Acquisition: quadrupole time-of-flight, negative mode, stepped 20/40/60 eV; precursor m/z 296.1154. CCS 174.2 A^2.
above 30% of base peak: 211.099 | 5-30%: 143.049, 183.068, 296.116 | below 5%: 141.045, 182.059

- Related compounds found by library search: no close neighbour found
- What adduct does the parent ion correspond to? [M-H]-
- Chemical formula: C15H15N5O2
- What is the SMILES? N(C(=O)c1cc(C)no1)c1cccc(-c2nncn2CC)c1
